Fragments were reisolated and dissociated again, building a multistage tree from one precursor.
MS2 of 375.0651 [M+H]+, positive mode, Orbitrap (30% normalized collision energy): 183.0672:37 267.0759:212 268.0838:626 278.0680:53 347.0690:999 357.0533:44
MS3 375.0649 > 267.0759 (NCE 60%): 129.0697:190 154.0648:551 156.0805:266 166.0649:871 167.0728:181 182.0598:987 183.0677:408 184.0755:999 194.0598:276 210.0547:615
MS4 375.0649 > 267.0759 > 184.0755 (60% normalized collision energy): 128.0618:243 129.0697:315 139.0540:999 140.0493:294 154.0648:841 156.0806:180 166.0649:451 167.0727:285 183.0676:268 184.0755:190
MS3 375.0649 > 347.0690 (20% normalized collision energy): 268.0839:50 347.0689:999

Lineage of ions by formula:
C17H15N2O6S+ -(C2H4O3S)-> C15H11N2O3+
C17H15N2O6S+ -(CO)-> C16H15N2O5S+
What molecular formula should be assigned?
C17H14N2O6S
2D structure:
c1oc2cc(NS(C)(=O)=O)c(Oc3ccccc3)cc2c(=O)c1NC=O
Library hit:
Iguratimod
